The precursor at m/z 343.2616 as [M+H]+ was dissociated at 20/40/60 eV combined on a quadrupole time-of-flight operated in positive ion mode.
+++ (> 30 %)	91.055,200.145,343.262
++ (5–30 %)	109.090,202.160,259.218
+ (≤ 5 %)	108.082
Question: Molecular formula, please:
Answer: C19H30N6
Question: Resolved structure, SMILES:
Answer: CC(c1nnnn1C)N(C)CC1(C)CCN(Cc2ccccc2)CC1
